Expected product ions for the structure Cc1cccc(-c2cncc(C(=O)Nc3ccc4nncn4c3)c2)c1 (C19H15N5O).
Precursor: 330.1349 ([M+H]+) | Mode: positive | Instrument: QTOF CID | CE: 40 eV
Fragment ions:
| m/z | rel. int. | ion |
|---|---|---|
| 108.0561 | 86 |  |
| 134.0592 | 21 |  |
| 136.0511 | 53 |  |
| 161.0465 | 34 | C7H5N4O+ |
| 167.0736 | 20 | C12H9N+ |
| 168.0815 | 87 | C12H10N+ |
| 170.0972 | 22 | C12H12N+ |
| 195.0927 | 16 | C13H11N2+ |
| 196.0765 | 34 | C13H10NO+ |
| 330.1356 | 100 | C19H16N5O+ |
Ion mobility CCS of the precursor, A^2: 192.6
